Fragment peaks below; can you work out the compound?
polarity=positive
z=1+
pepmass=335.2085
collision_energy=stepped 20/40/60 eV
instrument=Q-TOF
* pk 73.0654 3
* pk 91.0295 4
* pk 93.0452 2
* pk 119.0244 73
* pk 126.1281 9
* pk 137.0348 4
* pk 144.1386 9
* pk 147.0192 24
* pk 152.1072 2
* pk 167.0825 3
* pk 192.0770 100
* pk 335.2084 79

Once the [M+H]+ adduct is accounted for, M = 335.2085 - 1.0073 = 334.2012 Da.
Entry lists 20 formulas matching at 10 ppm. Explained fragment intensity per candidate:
C10H26N10OS +0.1 ppm, 11%
C17H26N4O3 +2.2 ppm, 98%
C11H27N8O2P +5.3 ppm, 11%
C22H26N2O -9.8 ppm, 43%
Result: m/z 192.0770 explained (C9H10N3O2+, C17H26N4O3); not explained (C22H26N2O).
On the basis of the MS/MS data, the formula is C17H26N4O3 (+2.2 ppm; 7 rings and double bonds).
Annotated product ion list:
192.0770 C9H10N3O2+, loss of C8H17NO
147.0192 C7H3N2O2+, loss of C10H24N2O
144.1386 C8H18NO+, loss of C9H9N3O2
126.1281 C8H16N+, loss of C9H11N3O3
119.0244 C6H3N2O+, loss of C11H24N2O2
Identification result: N-[2-(dimethylcarbamoyl)pyridin-4-yl]-2,2,6,6-tetramethylmorpholine-4-carboxamide (C17H26N4O3) with SMILES CN(C)C(=O)c1cc(NC(=O)N2CC(C)(C)OC(C)(C)C2)ccn1.
